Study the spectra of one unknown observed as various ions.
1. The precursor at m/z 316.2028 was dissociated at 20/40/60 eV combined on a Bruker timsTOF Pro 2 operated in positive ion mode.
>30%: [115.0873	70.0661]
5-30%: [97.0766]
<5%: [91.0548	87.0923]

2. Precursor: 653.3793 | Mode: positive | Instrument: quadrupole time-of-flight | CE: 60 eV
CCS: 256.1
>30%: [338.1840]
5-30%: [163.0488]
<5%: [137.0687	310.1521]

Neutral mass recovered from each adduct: 315.1955 from 316.2028 as [M+H]+, 315.1950 from 653.3793 as [2M+Na]+.
MolecularFormula: C18H25N3O2
Note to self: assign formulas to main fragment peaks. from the [2M+Na]+ precursor, 338.1840 C18H25N3NaO2+; 163.0488 C6H8N2NaO2+; 137.0687 C5H10N2NaO+
Canonical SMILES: O=C(NCC1(Cc2ccccc2)CCC1)NC1CCCNC1=O
